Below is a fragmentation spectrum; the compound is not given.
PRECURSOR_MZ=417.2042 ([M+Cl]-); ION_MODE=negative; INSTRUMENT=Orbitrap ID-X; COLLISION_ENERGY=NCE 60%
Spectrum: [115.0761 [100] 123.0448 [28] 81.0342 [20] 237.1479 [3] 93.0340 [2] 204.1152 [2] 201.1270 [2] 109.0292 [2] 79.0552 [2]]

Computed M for [M+Cl]-: 417.2042 - 34.9694 = 382.2348
At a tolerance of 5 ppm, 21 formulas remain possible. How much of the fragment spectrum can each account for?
C15H35N4O5P +0.8 ppm, 67%
C22H35FO2S +1.6 ppm, 98%
C21H34O6 -1.9 ppm, 99%
C12H28F2N10O2 -4.4 ppm, 80%
Parsimony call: C21H34O6 (-1.9 ppm, RDBE 5) beats C22H35FO2S, which covers the fragments equally but needs more heteroatom kinds.
Given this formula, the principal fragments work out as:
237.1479 C14H21O3-, loss of C7H13ClO3
123.0448 C7H7O2-, loss of C14H27ClO4
115.0761 C6H11O2-, loss of C15H23ClO4
81.0342 C5H5O-, loss of C16H29ClO5
Cleavage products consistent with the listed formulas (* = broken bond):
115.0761 *OC(=O)CCCCC
81.0342 *CCCCC(*)=O
Class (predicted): Naphthofurans
Answer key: (1,9,9b-trihydroxy-6,6,9a-trimethyl-3,5,5a,7,8,9-hexahydro-1H-benzo[e][2]benzofuran-5-yl) hexanoate (C21H34O6); SMILES CCCCCC(=O)OC1C=C2COC(O)C2(O)C2(C)C(O)CCC(C)(C)C12
